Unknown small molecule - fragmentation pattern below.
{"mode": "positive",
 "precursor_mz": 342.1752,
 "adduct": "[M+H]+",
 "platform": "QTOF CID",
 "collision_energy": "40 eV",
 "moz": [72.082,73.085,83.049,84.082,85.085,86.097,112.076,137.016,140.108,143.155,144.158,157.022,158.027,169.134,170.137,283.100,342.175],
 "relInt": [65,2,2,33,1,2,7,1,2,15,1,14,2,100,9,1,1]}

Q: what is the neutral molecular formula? C17H25ClFN3O. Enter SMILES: CCN(C)CC1CCN(C(=O)NCCc2c(F)cccc2Cl)C1.
